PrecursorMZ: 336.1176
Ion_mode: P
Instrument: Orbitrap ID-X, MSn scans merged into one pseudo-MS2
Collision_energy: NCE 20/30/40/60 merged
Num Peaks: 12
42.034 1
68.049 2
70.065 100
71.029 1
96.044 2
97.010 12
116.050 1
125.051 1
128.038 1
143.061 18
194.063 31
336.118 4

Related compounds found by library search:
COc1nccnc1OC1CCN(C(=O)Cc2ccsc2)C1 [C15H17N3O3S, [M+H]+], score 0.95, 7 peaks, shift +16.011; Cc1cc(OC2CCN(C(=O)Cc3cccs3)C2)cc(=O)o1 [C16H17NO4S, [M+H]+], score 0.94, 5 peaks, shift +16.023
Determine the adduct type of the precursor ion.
[M+H]+
Molecular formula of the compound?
C16H18FN3O2S
For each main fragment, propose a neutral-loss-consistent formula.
194.063 C10H12NOS+, 143.061 C6H8FN2O+, 97.010 C5H5S+, 70.065 C4H8N+
Q: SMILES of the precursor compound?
C1CC(Oc2ncnc(CC)c2F)CN1C(=O)Cc1ccsc1
